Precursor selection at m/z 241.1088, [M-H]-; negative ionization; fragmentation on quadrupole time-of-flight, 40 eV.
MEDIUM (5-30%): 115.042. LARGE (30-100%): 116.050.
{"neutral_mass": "242.1168", "candidate_formulas": "C13H22S2 (-0.9 ppm), C8H14F4N4 (+2.5 ppm), C13H14N4O (-2.8 ppm), C11H19N2O2P (-9.7 ppm); 12 CHNOPSFCl formulas within 10 ppm", "formula": "C13H14N4O", "smiles": "O=C(NCC1CC1)c1nn[nH]c1-c1ccccc1"}
